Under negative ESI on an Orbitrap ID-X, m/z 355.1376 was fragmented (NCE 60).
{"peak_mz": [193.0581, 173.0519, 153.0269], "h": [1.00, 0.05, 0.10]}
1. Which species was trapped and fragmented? [M-H]-
2. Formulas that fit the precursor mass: C19H18F2N4O (0.0 ppm), C11H22F2N6O3S (+1.9 ppm), C16H19F3N4O2 (-3.2 ppm), C11H25N4O7P (-3.4 ppm), C15H27Cl2FN2O2 (+4.3 ppm); 37 CHNOPSFCl formulas within 5 ppm
3. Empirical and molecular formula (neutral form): C19H18F2N4O
4. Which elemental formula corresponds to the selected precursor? C19H17F2N4O-
5. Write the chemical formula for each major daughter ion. 193.0581 C10H7F2N2-; 173.0519 C10H6FN2-
6. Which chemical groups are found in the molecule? aniline nitrogen; urea; benzene ring; pyridine; aryl fluoride
7. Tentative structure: Cc1cc(NC(=O)Nc2ccc(N(C)C)cc2)c2cc(F)cc(F)c2n1
